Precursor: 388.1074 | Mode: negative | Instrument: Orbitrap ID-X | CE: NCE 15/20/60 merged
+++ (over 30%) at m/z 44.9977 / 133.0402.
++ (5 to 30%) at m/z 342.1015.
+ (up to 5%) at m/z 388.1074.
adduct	[M+HCOO]-
neutral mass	343.1088
formula	C18H18ClN3O2
precursor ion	C19H19ClN3O4-
fragments	342.1015 C18H17ClN3O2-; 133.0402 C7H5N2O-
rdbe	11
smiles	O=C(CCc1cccc(Cl)c1)NCCn1cc(-c2ccoc2)cn1
